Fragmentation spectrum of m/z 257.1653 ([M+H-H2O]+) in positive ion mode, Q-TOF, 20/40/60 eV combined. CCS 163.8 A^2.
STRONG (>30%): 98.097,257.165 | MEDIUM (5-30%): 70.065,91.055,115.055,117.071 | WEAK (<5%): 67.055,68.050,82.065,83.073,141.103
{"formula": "C16H22N2O2", "smiles": "CN(CC1(O)CCC1)C(=O)NC1Cc2ccccc2C1", "name": "1-(2,3-dihydro-1H-inden-2-yl)-3-[(1-hydroxycyclobutyl)methyl]-3-methylurea"}
